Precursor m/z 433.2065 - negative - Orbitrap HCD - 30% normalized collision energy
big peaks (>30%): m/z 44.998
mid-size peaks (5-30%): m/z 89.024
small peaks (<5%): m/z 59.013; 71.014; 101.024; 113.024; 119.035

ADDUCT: [M+HCOO]-
NEUTRAL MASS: 388.2097
PRECURSOR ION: C20H33O10-
FRAGMENTS: 89.024 C3H5O3-; 59.013 C2H3O2-; 44.998 CHO2-
DIAGNOSTIC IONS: 113.024 = hexuronic-acid or hexose ring fragment; 59.013 = acetate or sugar cross-ring ion
FORMULA: C19H32O8
RDBE: 4
CLASS: Prenol lipids
NP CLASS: Terpenoids / Apocarotenoids / Megastigmanes
GROUPS: ketone, alcohol, glycoside
SMILES: CC(=O)C=CC1(O)C(C)CC(OC2OC(CO)C(O)C(O)C2O)CC1(C)C
REPORTED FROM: Breynia fruticosa, Boscia salicifolia
